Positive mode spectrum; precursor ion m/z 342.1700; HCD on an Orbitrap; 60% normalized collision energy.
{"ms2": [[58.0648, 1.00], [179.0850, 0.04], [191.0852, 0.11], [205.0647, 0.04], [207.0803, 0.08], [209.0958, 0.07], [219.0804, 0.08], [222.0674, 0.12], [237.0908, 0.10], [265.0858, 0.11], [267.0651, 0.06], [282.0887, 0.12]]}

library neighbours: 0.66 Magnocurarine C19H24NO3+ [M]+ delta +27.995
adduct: [M]+
formula: C20H24NO4+
fragments: 282.0887 C17H14O4+; 222.0674 C15H10O2+; 58.0648 C3H8N+
class: Aporphines
smiles: COc1ccc2c(c1O)-c1c(O)c(OC)cc3c1C(C2)[N+](C)(C)CC3
name: Magnoflorine
reported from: Thalictrum minus, Phellodendron amurense and others
